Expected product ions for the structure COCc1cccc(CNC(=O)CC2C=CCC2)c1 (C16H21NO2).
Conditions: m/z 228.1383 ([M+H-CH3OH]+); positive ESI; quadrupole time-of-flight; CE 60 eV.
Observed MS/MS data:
ions <- data.frame(mz = c(77.0400, 79.0558, 81.0711, 102.0472, 103.0549, 105.0708, 128.0626, 152.0621, 153.0680),
  intensity = c(100, 52, 4, 2, 48, 81, 5, 4, 2),
  ion = c("C6H5+", "C6H7+", "C6H9+", "C8H6+", "C8H7+", "C8H9+", NA, NA, NA))
CCS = 156.5
